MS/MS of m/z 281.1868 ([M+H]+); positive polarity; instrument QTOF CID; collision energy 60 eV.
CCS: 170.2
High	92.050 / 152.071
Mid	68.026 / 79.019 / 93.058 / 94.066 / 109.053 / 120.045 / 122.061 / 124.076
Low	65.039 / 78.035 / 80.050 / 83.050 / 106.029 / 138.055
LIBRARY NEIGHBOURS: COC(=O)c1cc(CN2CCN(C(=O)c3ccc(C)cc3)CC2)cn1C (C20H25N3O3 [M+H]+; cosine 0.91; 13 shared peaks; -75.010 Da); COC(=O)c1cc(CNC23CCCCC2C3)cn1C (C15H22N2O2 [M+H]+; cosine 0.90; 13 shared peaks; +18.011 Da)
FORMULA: C15H24N2O3
FRAGMENTS: 152.071 C8H10NO2+; 124.076 C7H10NO+; 120.045 C7H6NO+; 109.053 C6H7NO+; 94.066 C6H8N+; 93.058 C6H7N+; 92.050 C6H6N+; 79.019 C5H3O+
SMILES: CCC1(CO)CCCN1Cc1cc(C(=O)OC)n(C)c1
